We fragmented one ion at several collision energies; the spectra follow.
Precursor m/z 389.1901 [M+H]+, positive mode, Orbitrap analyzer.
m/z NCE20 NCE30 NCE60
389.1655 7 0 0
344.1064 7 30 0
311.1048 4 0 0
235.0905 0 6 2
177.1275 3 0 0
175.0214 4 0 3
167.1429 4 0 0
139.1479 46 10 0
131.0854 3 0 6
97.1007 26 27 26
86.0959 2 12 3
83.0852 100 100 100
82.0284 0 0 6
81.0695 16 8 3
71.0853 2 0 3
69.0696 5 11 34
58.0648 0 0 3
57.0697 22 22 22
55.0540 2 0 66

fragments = 139.1479 C10H19+; 97.1007 C7H13+; 86.0959 C5H12N+; 83.0852 C6H11+; 81.0695 C6H9+; 69.0696 C5H9+; 57.0697 C4H9+; 55.0540 C4H7+
formula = C21H28N2O3S
smiles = CCCCC1CCC(C(=O)NNS(=O)(=O)c2ccc3ccccc3c2)CC1
